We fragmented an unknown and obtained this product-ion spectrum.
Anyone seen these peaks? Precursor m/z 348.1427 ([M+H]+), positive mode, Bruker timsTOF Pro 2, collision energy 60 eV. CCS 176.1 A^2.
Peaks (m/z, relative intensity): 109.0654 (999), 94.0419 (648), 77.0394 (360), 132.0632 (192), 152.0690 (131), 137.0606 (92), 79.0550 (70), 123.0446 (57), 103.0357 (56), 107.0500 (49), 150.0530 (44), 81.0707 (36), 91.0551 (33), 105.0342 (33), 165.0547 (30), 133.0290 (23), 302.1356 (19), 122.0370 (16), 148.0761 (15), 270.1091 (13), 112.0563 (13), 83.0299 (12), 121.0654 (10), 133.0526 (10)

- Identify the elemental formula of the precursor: C16H21F3NO4+
- Which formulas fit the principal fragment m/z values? 165.0547 C9H9O3+, 152.0690 C6H9F3N+, 150.0530 C6H7F3N+, 132.0632 C6H8F2N+, 123.0446 C7H7O2+, 103.0357 C5H5F2+, 81.0707 C6H9+
- Note: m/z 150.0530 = C6H7F3N+
- What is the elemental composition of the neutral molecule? C16H20F3NO4
- Calculate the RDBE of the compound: 6
- Substructures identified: carboxylic acid; methoxy; tertiary amine; benzene ring; piperidine; trifluoromethyl
- Report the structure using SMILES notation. COc1cccc(C(C(=O)O)N2CCC(OC)(C(F)(F)F)CC2)c1
